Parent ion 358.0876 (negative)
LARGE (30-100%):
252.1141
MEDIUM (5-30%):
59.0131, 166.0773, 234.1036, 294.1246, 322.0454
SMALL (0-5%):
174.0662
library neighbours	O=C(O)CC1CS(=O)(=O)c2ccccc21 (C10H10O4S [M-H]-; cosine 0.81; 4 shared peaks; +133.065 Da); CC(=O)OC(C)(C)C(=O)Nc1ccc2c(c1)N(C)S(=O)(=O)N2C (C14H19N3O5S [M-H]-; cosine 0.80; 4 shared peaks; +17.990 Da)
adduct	[M-H]-
candidate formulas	C14H18FN3O5S (-0.7 ppm), C10H14F5N7S (-0.8 ppm), C17H23ClFNS2 (+1.2 ppm), C18H13N7S (-1.2 ppm), C14H16ClF2N5O2 (-3.3 ppm); 50 CHNOPSFCl formulas within 5 ppm
formula	C14H18FN3O5S
rdbe	7
groups	ester; amide; aniline nitrogen; sulfonamide; benzene ring; aryl fluoride
smiles	CC(=O)OC(C)(C)C(=O)Nc1cc2c(cc1F)N(C)S(=O)(=O)N2C
instrument	Orbitrap ID-X
collision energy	20% (normalized)
